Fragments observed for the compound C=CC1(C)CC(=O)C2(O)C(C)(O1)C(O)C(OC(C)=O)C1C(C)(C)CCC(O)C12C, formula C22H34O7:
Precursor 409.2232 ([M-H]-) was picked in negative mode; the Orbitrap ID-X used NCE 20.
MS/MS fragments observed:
[59.014] 22 [C2H3O2-], [85.029] 4 [C4H5O2-], [87.009] 3 [C3H3O3-], [121.066] 3 [C8H9O-], [139.077] 15 [C8H11O2-], [153.092] 100 [C9H13O2-], [195.103] 9 [C11H15O3-], [205.124] 14 [C13H17O2-], [207.139] 3 [C13H19O2-], [225.150] 3 [C13H21O3-], [261.150] 8 [C16H21O3-], [263.166] 2 [C16H23O3-], [275.166] 3 [C17H23O3-], [277.181] 5 [C17H25O3-], [280.132] 4 [C15H20O5-], [293.177] 16 [C17H25O4-], [331.193] 20 [C20H27O4-], [349.203] 37 [C20H29O5-], [367.214] 6 [C20H31O6-], [409.225] 11 [C22H33O7-]
